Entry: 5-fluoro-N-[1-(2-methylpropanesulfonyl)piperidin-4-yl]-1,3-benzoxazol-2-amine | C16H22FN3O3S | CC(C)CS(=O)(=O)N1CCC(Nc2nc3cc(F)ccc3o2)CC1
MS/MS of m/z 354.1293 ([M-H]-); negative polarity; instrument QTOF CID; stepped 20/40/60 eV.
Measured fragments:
m/e	Rel. Int.
354.130	100
234.105	57
177.047	4
150.024	56
CCS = 187.7
